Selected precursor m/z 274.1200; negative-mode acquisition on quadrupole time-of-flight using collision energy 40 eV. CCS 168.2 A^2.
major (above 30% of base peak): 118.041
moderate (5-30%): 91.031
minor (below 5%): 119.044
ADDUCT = [M-H-H2O]-
NEUTRAL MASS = 293.1376
FRAGMENTS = 118.041 C6H4N3-; 91.031 C5H3N2-
FORMULA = C14H19N3O4
GROUPS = amide; lactam; alcohol; methoxy; pyridine
SMILES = COc1ccc(NC(=O)CN2CCCCC(O)C2=O)cn1
NAME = 2-(3-hydroxy-2-oxoazepan-1-yl)-N-(6-methoxypyridin-3-yl)acetamide
